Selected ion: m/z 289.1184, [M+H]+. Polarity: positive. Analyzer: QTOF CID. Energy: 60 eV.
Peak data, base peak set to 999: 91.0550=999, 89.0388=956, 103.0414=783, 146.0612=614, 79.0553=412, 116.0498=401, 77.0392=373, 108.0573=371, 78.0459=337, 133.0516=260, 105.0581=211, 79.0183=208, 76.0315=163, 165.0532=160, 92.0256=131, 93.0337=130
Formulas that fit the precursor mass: C15H16N2O4 (+0.4 ppm), C11H20F3O3P (+3.2 ppm), C9H21ClN2O6 (+8.0 ppm), C11H12N8O2 (+9.7 ppm); 38 CHNOPSFCl formulas within 10 ppm. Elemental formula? C15H16N2O4. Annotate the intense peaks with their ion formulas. 146.0612 C9H8NO+; 91.0550 C7H7+; 89.0388 C7H5+; 79.0553 C6H7+; 77.0392 C6H5+. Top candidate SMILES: COc1ccc(OC)c(-c2cc(C(=O)NC3CC3)no2)c1. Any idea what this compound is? N-cyclopropyl-5-(2,5-dimethoxyphenyl)-1,2-oxazole-3-carboxamide.
